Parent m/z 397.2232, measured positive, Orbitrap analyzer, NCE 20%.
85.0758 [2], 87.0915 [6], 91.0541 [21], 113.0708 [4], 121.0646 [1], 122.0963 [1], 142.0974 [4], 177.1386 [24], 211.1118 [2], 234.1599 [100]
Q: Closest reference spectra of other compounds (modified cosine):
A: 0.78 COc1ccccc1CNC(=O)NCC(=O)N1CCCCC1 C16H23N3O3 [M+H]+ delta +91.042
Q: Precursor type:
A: [M+H]+
Q: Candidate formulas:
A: C22H28N4O3 (-0.5 ppm), C21H36Cl2F2 (-0.7 ppm), C19H32ClF3N2O (+1.0 ppm), C14H32N6O5S (+1.1 ppm), C15H33FN6OS2 (+4.5 ppm); 32 CHNOPSFCl formulas within 5 ppm
Q: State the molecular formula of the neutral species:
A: C22H28N4O3
Q: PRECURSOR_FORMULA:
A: C22H29N4O3+
Q: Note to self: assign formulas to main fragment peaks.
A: 234.1599 C13H20N3O+, 177.1386 C11H17N2+, 91.0541 C7H7+
Q: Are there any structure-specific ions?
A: 91.0541 = benzyl/tropylium
Q: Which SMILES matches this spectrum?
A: N1(C(=O)N(C)Cc2ccccc2)CCN(C(=O)NCc2cccc(OC)c2)CC1
